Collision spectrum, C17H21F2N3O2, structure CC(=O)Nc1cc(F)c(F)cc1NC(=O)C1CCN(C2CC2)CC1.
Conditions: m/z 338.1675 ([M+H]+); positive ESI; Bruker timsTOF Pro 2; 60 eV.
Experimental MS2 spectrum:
large: 79.054 [C6H7+] 80.050 [C5H6N+] 82.065 [C5H8N+] 91.054 [C7H7+] 94.065 [C6H8N+] 96.081 [C6H10N+] 106.065 [C7H8N+] 118.065 [C8H8N+] 119.073 [C8H9N+] 120.081 [C8H10N+] 122.097 [C8H12N+] 124.113 [C8H14N+] 134.097 152.107 [C9H14NO+] | medium: 70.066 [C4H8N+] 77.039 [C6H5+] 84.081 [C5H10N+] 93.057 [C6H7N+] 108.081 [C7H10N+] 110.060 [C6H8NO+]
